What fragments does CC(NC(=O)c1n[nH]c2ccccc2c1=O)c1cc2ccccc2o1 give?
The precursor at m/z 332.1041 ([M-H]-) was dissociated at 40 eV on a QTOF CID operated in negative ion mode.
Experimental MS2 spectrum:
(116.0375, 5)  (117.0452, 15)  (119.0494, 10)  (145.0408, 100)  (160.0763, 36)  (170.0357, 3)  (332.1042, 3)
